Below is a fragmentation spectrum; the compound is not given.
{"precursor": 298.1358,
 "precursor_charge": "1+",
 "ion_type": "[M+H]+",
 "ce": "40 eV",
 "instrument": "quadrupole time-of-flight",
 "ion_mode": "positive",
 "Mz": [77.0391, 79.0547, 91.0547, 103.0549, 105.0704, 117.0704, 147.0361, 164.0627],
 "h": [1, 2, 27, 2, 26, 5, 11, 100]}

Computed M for [M+H]+: 298.1358 - 1.0073 = 297.1285
25 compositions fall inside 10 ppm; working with C17H16FN3O (+2.6 ppm; RDBE 11).
Taking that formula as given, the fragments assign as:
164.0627 C8H7FN3+, loss of C9H10O
147.0361 C8H4FN2+, loss of C9H13NO
117.0704 C9H9+, loss of C8H8FN3O
105.0704 C8H9+, loss of C9H8FN3O
91.0547 C7H7+, loss of C10H10FN3O; benzyl/tropylium
Which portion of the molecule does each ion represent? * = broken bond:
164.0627 *Nc1ncnc2ccc(F)cc12
147.0361 *c1ncnc2ccc(F)cc12
117.0704 *CCC(*)c1ccccc1
105.0704 *CC(*)c1ccccc1
Solution: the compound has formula C17H16FN3O and SMILES OCCC(Nc1ncnc2ccc(F)cc12)c1ccccc1.
